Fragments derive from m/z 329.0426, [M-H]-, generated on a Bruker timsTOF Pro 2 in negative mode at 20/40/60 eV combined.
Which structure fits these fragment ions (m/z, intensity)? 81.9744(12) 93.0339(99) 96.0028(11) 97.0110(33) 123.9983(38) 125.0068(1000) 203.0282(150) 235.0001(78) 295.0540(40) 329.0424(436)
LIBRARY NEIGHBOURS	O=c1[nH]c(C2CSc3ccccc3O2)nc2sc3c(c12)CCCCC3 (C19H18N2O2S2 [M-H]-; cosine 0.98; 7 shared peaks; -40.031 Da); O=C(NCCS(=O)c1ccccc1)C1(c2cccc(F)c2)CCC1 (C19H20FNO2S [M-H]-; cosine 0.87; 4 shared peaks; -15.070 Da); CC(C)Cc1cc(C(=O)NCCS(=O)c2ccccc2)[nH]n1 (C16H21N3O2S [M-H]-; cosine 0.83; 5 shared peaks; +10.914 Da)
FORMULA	C16H14N2O2S2
SMILES	c12c(C)c(C)sc1nc(C1CSc3ccccc3O1)[nH]c2=O
